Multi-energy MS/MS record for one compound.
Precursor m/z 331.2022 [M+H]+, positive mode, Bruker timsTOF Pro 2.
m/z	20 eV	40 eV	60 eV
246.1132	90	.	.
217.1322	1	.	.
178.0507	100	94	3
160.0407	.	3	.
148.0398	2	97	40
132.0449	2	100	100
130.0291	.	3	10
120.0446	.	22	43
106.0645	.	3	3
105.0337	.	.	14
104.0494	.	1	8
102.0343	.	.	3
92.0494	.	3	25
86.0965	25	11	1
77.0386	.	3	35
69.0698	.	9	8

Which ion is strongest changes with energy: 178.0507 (C9H8NO3+) at the low end, 132.0449 (C8H6NO+) at the high end.
Fragment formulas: 246.1132 C14H16NO3+; 178.0507 C9H8NO3+; 148.0398 C8H6NO2+; 132.0449 C8H6NO+; 120.0446 C7H6NO+; 105.0337 C7H5O+; 92.0494 C6H6N+; 86.0965 C5H12N+
Identify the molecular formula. C19H26N2O3
Can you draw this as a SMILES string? O=C(COC1CCCC1)Nc1ccccc1C(=O)NC1CCCC1
State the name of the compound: N-cyclopentyl-2-[2-(cyclopentyloxy)acetamido]benzamide
